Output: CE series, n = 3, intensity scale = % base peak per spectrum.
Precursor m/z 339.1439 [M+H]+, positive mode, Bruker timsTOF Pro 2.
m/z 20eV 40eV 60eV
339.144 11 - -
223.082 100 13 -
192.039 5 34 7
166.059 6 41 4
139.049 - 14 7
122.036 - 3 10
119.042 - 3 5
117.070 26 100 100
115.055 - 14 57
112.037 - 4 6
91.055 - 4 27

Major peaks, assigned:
223.082 C7H10F3N4O+; 192.039 C6H5F3N3O+; 166.059 C5H7F3N3+; 115.055 C9H7+; 91.055 C7H7+
Chemical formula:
C16H17F3N4O
Tentative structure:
CN(C(=O)Nc1cnn(CC(F)(F)F)c1)C1CCc2ccccc21
